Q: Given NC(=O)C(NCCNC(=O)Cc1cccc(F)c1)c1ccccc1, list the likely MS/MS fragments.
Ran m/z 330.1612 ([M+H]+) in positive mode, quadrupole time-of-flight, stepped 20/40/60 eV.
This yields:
180.0824 100 C10H11FNO+
109.0452 57 C7H6F+
285.1401 26 C17H18FN2O+
330.1617 16 C18H21FN3O2+
106.0656 15 C7H8N+
79.0542 4 C6H7+
136.0565 3 C8H7FN+
134.0606 3 C8H8NO+
313.1354 2 C18H18FN2O2+
83.0291 2
CCS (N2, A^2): 179.6
